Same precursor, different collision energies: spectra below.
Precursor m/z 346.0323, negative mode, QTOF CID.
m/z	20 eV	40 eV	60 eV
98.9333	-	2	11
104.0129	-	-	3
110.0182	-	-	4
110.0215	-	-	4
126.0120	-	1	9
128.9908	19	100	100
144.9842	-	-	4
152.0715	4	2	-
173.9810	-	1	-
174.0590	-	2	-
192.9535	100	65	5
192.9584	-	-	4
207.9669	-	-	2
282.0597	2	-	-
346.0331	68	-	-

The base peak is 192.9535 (C6H3ClFO2S-) when the collision energy is low and 128.9908 (C6H3ClF-) when it is high.
Adduct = [M-H]-
Formula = C14H15ClFNO4S
Name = 2-(2-chloro-4-fluorobenzenesulfonyl)-octahydrocyclopenta[c]pyrrole-1-carboxylic acid
Smiles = OC(=O)C1C2CCCC2CN1S(=O)(=O)c1ccc(F)cc1Cl
